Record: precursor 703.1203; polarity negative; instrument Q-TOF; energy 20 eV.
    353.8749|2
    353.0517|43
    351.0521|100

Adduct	[2M-H]-
Formula	C16H14ClFN2O4
